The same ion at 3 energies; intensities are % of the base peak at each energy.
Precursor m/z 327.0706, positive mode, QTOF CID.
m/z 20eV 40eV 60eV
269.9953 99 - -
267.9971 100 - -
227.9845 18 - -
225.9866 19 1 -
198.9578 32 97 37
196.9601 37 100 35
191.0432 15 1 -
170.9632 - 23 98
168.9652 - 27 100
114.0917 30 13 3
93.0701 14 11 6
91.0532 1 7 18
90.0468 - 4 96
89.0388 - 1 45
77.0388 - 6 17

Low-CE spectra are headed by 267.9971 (C11H11BrNO2+); high-CE spectra are headed by 168.9652 (C7H6Br+).
{"adduct": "[M+H]+", "fragments": "267.9971 C11H11BrNO2+; 225.9866 C9H9BrNO+; 196.9601 C8H6BrO+; 168.9652 C7H6Br+; 114.0917 C6H12NO+; 93.0701 C7H9+; 90.0468 C7H6+; 89.0388 C7H5+", "formula": "C14H19BrN2O2", "smiles": "CCCNC(=O)CCNC(=O)c1cc(C)cc(Br)c1", "name": "3-[(3-bromo-5-methylphenyl)formamido]-N-propylpropanamide"}
